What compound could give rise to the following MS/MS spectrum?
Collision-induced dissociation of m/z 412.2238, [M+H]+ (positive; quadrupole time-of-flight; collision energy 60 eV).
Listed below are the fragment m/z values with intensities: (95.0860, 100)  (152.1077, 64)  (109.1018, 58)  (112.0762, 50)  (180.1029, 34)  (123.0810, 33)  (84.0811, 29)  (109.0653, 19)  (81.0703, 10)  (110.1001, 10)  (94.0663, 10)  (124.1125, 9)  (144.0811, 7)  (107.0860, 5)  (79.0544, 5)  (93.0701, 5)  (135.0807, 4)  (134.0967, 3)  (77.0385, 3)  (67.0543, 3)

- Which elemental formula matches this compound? C23H29N3O4
- What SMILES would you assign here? O=C(Nc1ccccc1)C1CCN(C(=O)CN2C(=O)CC3(CCCCC3)C2=O)CC1
- Molecule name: 1-(2-{1,3-dioxo-2-azaspiro[4.5]decan-2-yl}acetyl)-N-phenylpiperidine-4-carboxamide
